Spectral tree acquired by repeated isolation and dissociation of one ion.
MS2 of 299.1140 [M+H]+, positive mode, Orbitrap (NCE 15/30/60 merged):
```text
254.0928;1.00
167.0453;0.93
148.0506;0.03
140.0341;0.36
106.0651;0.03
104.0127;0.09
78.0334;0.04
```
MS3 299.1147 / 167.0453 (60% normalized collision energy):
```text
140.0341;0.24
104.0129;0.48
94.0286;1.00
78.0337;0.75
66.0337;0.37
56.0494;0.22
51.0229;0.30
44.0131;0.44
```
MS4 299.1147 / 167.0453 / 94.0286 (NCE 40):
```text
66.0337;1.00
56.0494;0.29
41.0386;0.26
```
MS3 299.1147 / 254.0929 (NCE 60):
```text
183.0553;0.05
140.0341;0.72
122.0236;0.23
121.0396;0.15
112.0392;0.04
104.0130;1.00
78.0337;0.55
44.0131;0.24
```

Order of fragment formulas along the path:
C15H15N4O3+, minus CH3NO gives C14H12N3O2+
1. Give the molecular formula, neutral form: C15H14N4O3
2. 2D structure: c1cccc(C(NC(=O)c2cccc(C(N)=O)n2)C(N)=O)c1
